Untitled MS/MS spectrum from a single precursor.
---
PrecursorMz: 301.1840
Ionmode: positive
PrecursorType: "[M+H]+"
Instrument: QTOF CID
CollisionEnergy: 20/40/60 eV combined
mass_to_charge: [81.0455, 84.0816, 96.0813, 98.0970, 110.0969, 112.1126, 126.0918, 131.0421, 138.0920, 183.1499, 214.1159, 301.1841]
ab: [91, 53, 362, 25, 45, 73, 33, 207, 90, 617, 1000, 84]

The [M+H]+ assignment implies a neutral mass of 301.1840 - 1.0073 = 300.1767 Da.
Exam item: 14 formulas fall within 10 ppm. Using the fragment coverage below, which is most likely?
C14H22F2N4O +1.9 ppm, 94%
C17H21FN4 +5.7 ppm, 58%
C7H19F3N10 +7.0 ppm, 58%
m/z 183.1499 is explained by C14H22F2N4O as C10H19N2O+; no subformula of C17H21FN4 matches it.
Note: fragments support C14H22F2N4O best. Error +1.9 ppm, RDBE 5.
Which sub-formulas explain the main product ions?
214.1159 C10H14F2N3+, loss of C4H9NO
183.1499 C10H19N2O+, loss of C4H4F2N2
138.0920 C8H12NO+, loss of C6H11F2N3
131.0421 C5H5F2N2+, loss of C9H18N2O
112.1126 C7H14N+, loss of C7H9F2N3O
96.0813 C6H10N+, loss of C8H13F2N3O
84.0816 C5H10N+, loss of C9H13F2N3O; tetrahydropyridinium (piperidine type)
We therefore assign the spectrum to CCNC(=O)CC1CCCCN1Cc1nccn1C(F)F, a compound of formula C14H22F2N4O.
